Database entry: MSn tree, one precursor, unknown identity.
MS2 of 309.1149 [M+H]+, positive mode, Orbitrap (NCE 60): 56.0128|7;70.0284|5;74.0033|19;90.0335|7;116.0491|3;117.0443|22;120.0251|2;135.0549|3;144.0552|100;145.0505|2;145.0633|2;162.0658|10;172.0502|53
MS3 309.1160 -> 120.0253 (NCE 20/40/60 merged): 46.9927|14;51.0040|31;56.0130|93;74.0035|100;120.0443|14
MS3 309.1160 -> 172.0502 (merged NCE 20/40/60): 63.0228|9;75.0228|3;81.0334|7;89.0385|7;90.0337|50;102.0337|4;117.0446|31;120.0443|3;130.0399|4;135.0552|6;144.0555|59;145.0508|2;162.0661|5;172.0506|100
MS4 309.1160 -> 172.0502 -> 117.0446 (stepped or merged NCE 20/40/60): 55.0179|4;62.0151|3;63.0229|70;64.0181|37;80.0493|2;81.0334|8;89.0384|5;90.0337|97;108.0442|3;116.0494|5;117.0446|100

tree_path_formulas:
C14H15F2N4O2+ -(C10H11N3O)-> C4H4F2NO+
C14H15F2N4O2+ -(C5H9F2NO)-> C9H6N3O+ -(C2HNO)-> C7H5N2+
formula	C14H14F2N4O2
smiles	O=C(c1ccc(-c2ncn[nH]2)cc1)N1CCOC(C(F)F)C1
